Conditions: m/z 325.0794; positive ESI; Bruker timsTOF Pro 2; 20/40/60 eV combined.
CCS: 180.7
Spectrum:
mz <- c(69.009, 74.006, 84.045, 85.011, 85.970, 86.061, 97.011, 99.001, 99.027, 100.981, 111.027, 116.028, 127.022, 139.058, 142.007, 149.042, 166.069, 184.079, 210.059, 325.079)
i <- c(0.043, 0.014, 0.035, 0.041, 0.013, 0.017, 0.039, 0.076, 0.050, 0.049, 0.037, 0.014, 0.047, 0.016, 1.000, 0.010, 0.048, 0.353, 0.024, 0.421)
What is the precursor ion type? [M+H]+. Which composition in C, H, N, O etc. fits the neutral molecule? C13H16N4O2S2. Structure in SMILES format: Cc1nnc(NC(=O)N2CC(C)OC(c3ccsc3)C2)s1. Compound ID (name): 2-methyl-N-(5-methyl-1,3,4-thiadiazol-2-yl)-6-(thiophen-3-yl)morpholine-4-carboxamide.
